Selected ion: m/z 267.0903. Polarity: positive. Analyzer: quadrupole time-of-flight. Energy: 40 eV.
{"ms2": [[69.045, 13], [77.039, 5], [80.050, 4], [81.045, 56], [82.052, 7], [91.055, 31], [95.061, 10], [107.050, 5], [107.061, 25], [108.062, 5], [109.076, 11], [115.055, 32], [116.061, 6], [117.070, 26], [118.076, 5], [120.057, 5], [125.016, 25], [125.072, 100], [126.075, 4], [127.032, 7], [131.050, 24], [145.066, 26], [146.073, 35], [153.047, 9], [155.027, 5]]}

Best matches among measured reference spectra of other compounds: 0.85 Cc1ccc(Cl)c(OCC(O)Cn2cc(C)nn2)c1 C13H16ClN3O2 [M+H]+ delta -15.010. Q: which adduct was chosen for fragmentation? [M+H]+. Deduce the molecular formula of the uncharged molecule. C13H15ClN2O2. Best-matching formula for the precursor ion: C13H16ClN2O2+. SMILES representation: Cc1ccc(Cl)c(OCC(O)Cn2cccn2)c1.
